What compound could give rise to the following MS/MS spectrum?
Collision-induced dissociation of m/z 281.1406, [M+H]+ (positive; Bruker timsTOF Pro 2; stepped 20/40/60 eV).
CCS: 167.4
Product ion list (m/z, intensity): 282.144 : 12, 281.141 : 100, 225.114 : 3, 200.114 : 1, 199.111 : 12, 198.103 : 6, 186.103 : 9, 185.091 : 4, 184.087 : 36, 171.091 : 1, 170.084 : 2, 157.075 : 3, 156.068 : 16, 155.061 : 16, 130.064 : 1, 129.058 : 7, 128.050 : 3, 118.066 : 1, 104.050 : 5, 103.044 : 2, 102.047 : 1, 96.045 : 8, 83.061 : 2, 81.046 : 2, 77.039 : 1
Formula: C16H16N4O
Predicted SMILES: Cc1cc(CN(C)c2ccnc(-c3ccccc3)n2)no1
Q: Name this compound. N-methyl-N-[(5-methyl-1,2-oxazol-3-yl)methyl]-2-phenylpyrimidin-4-amine
